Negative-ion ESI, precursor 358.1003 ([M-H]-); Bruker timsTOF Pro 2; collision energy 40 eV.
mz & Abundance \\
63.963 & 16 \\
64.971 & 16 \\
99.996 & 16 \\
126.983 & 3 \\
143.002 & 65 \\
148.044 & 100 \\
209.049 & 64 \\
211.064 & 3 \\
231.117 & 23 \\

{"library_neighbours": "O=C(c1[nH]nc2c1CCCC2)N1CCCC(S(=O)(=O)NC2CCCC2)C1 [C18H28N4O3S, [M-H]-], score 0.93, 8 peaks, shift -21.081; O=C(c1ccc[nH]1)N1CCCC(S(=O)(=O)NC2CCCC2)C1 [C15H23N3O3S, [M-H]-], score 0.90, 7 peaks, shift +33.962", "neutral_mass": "359.1070", "formula": "C15H22ClN3O3S", "rdbe": "6", "smiles": "O=C(c1cc(Cl)c[nH]1)N1CCCC(S(=O)(=O)NC2CCCC2)C1"}
